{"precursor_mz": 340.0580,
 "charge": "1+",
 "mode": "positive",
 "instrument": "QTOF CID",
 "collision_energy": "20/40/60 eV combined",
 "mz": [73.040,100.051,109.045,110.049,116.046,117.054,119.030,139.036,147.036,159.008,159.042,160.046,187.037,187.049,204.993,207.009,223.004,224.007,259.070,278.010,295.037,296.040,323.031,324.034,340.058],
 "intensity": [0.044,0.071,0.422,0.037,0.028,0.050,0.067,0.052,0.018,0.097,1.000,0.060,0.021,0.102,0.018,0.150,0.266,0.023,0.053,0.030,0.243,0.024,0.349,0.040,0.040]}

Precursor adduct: [M+H]+. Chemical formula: C11H12F3N3O4S. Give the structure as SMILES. Cc1cc(C(F)(F)F)ccc1S(=O)(=O)NC(C(N)=O)C(N)=O. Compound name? 2-[2-methyl-4-(trifluoromethyl)benzenesulfonamido]propanediamide.
